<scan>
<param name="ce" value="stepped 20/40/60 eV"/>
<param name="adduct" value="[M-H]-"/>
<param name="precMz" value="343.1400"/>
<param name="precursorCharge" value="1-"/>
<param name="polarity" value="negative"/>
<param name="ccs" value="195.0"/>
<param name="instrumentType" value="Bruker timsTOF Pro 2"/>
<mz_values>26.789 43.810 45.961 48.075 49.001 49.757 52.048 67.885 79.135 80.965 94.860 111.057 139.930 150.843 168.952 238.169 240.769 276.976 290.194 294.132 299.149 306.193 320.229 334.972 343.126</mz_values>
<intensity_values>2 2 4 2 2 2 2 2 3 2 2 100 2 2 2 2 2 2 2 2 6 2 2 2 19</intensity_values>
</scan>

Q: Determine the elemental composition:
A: C17H20N4O4
Q: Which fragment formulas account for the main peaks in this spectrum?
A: 299.149 C16H19N4O2-; 111.057 C5H7N2O-
Q: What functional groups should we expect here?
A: carboxylic acid; amide; pyridine
Q: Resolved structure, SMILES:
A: CC(C)c1nc(C2(NC(=O)c3cc(C(=O)O)ccn3)CCCC2)no1
